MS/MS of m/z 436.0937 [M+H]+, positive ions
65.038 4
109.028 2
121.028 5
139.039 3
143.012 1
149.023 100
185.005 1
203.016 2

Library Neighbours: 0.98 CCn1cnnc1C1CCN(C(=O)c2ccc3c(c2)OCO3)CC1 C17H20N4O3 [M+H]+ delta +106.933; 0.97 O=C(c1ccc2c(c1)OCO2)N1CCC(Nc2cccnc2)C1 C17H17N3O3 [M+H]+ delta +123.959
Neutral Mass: 435.0864
Formula: C20H16F3N3O3S
Smiles: O=C(c1ccc2c(c1)OCO2)N1CCN(c2nc3c(C(F)(F)F)cccc3s2)CC1
Instrument: Orbitrap ID-X
Collision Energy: NCE 60%
